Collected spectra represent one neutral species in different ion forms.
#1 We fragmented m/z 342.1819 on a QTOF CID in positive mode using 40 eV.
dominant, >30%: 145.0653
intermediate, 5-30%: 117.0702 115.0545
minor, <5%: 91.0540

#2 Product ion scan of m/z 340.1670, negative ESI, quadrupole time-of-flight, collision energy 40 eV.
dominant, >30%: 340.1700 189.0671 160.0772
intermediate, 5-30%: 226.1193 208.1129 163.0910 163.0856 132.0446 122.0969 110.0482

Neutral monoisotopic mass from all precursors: 341.1746 from 342.1819 as [M+H]+; 341.1743 from 340.1670 as [M-H]-.
Assigned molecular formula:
C19H23N3O3
Assign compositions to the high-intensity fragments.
from the [M+H]+ precursor, 145.0653 C10H9O+, 117.0702 C9H9+, 115.0545 C9H7+
Predicted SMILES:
Cc1noc(C(NC(=O)c2ccc3c(c2)CCC3)C2CCOCC2)n1
